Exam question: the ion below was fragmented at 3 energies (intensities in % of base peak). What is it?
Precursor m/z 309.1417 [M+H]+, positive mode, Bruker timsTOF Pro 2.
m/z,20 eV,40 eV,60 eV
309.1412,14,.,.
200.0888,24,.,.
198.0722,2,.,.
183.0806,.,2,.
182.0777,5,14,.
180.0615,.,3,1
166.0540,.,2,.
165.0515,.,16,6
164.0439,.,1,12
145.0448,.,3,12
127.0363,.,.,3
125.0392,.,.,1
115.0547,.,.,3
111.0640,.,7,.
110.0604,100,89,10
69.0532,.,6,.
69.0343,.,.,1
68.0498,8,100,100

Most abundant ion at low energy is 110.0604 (C6H8NO+); at high energy it is 68.0498 (C4H6N+).
Q: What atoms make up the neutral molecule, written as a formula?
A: C16H18F2N2O2
Q: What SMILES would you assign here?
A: Cc1noc(C)c1CN1CC(O)CC1c1ccc(F)c(F)c1
Q: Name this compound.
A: 5-(3,4-difluorophenyl)-1-[(3,5-dimethyl-1,2-oxazol-4-yl)methyl]pyrrolidin-3-ol
